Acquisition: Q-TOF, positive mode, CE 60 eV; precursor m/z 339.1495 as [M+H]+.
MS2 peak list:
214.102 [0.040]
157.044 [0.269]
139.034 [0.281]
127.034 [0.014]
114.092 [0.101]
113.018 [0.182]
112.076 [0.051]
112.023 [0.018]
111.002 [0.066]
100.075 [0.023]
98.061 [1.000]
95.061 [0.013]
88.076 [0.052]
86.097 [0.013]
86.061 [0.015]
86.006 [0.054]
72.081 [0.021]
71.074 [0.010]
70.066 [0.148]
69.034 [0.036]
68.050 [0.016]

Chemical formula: C15H22N4O3S
Top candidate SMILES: CN1CCOC(CN(C(=O)CN2CCCC2=O)c2nccs2)C1
